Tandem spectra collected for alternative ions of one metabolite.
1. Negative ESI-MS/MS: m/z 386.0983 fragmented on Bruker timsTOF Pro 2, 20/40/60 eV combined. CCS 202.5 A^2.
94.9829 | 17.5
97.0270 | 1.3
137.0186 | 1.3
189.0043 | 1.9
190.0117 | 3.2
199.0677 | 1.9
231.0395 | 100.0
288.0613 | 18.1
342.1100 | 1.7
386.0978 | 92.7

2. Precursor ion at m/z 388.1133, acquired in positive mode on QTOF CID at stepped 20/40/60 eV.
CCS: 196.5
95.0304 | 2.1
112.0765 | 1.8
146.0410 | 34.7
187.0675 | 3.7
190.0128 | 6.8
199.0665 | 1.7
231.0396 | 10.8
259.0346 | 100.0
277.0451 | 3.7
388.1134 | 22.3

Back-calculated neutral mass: 387.1056 from 386.0983 as [M-H]-; 387.1060 from 388.1133 as [M+H]+.
1. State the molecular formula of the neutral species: C19H18FN3O3S
2. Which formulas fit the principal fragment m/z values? from the [M+H]+ precursor, 259.0346 C13H8FN2OS+, 231.0396 C12H8FN2S+
3. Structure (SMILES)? Cc1nn(-c2ccc(F)cc2)c2sc(C(=O)N(C)C3CC(C(=O)O)C3)cc12
